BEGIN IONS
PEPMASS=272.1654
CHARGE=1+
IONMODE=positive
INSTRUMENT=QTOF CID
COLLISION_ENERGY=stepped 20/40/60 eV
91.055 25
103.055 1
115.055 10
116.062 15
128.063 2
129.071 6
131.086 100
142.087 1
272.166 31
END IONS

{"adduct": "[M+H]+", "formula": "C17H21NO2", "fragments": "131.086 C10H11+, 129.071 C10H9+, 116.062 C9H8+, 115.055 C9H7+, 91.055 C7H7+", "diagnostic_ions": "91.055 = benzyl/tropylium", "smiles": "O=C(O)C1CC2CCC1N2Cc1ccc2c(c1)CCC2"}
